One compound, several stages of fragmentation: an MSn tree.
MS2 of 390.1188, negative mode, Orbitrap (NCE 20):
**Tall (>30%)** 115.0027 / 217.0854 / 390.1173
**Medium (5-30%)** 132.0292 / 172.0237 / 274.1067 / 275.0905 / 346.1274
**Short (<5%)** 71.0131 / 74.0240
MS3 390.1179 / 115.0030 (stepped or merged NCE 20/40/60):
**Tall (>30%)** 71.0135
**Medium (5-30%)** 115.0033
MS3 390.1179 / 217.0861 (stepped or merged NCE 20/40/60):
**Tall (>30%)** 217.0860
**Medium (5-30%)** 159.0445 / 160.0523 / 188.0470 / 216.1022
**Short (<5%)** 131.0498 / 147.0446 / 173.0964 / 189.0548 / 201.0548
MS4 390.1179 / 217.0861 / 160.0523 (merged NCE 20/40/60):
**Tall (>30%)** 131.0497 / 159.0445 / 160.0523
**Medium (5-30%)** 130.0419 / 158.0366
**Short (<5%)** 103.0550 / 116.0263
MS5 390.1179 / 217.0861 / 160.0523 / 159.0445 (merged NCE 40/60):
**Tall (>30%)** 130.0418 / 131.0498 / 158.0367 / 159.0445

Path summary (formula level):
C19H20NO8-, minus C15H17NO4 gives C4H3O4-
C19H20NO8-, minus C6H7NO5 gives C13H13O3-, minus C3H5O gives C10H8O2-, minus H gives C10H7O2-
{"adduct": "[M-H]-", "formula": "C19H21NO8", "smiles": "CCCc1cc(=O)oc2c(C)c(OCC(=O)NC(CC(=O)O)C(=O)O)ccc12", "name": "EiM07-16913"}
